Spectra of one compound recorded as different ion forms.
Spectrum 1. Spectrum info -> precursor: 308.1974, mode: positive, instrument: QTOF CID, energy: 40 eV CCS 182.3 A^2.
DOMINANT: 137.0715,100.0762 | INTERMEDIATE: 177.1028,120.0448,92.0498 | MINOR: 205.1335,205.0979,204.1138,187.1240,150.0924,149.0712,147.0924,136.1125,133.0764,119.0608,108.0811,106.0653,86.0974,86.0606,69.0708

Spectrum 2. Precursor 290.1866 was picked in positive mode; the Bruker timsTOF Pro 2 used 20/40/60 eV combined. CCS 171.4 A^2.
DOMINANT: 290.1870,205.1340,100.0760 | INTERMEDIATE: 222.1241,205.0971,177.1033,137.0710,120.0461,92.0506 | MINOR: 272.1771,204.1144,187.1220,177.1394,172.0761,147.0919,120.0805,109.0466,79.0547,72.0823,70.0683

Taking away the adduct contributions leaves 307.1901 from 308.1974 as [M+H]+, 307.1899 from 290.1866 as [M+H-H2O]+.
1. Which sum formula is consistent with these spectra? C16H25N3O3
2. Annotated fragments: from the [M+H-H2O]+ precursor, 222.1241 C11H16N3O2+; 205.1340 C12H17N2O+; 177.1033 C10H13N2O+; 137.0710 C7H9N2O+; 100.0760 C5H10NO+
3. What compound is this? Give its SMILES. CC(NC(=O)c1ccc(CN2CCOCC2)cn1)C(C)(C)O
